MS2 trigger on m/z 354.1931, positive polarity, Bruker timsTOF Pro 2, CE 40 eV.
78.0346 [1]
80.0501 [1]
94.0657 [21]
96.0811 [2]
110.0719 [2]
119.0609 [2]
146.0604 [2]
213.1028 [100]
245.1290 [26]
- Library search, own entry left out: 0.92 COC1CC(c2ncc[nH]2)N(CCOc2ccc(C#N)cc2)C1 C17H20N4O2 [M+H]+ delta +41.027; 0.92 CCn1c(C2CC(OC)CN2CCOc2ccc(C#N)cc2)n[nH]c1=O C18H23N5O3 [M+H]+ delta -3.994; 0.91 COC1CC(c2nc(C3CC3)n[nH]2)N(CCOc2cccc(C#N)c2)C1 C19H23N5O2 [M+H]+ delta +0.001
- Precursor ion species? [M+H]+
- Possible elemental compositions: C19H23N5O2 (+1.8 ppm), C18H28ClN3O2 (-3.3 ppm), C15H31NO6S (-3.9 ppm); 35 CHNOPSFCl formulas within 10 ppm
- Which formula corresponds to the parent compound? C19H23N5O2
- What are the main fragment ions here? 245.1290 C14H17N2O2+, 213.1028 C13H13N2O+, 94.0657 C6H8N+
- Suggested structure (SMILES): COC1CC(c2nnc3n2CCC3)N(CCOc2ccccc2C#N)C1
